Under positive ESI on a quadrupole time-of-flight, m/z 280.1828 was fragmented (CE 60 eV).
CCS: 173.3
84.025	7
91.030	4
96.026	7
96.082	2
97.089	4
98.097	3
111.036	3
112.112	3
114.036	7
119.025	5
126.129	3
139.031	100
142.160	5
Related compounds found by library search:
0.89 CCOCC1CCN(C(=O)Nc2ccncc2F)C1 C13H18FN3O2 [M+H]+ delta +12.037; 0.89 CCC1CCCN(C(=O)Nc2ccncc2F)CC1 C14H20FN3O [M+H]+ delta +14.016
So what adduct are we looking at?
[M+H]+
Formulas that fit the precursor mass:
C12H23F2N3O2 (-1.1 ppm), C15H22FN3O (+3.0 ppm), C15H25N3S (-5.0 ppm); 10 CHNOPSFCl formulas within 10 ppm
What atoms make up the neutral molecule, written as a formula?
C15H22FN3O
Rings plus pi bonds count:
6
Which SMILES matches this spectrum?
CC(C)(C)C1CCN(C(=O)Nc2ccncc2F)CC1
